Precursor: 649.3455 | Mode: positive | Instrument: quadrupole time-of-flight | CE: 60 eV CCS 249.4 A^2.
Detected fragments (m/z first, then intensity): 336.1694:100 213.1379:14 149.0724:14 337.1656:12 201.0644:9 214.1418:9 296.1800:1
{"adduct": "[2M+Na]+", "formula": "C18H23N3O2", "smiles": "CCC1CN(C)c2ccccc2CN1C(=O)Cc1cc(C)on1", "name": "1-(3-ethyl-1-methyl-2,3,4,5-tetrahydro-1H-1,4-benzodiazepin-4-yl)-2-(5-methyl-1,2-oxazol-3-yl)ethan-1-one"}
